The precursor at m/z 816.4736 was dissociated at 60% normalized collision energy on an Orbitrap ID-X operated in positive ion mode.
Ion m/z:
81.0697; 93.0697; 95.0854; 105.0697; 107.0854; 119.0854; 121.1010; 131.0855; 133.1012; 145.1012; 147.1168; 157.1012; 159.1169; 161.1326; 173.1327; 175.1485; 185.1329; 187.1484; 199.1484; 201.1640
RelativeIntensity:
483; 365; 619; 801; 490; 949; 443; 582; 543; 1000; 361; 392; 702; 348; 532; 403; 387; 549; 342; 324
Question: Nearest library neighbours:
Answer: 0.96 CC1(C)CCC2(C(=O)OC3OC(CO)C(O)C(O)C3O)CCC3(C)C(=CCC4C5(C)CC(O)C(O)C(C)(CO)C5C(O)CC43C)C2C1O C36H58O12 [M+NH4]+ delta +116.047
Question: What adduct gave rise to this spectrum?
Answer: [M+NH4]+
Question: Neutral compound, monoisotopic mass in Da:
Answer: 798.4402
Question: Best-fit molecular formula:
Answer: C41H66O15
Question: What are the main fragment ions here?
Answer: 187.1484 C14H19+, 159.1169 C12H15+, 145.1012 C11H13+, 133.1012 C10H13+, 131.0855 C10H11+, 119.0854 C9H11+, 105.0697 C8H9+, 95.0854 C7H11+
Question: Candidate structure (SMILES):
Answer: CC1(CO)CCC2(C(=O)OC3OC(CO)C(O)C(O)C3O)CCC3(C)C(=CCC4C5(C)CC(O)C(OC6OCC(O)C(O)C6O)C(C)(CO)C5CCC43C)C2C1
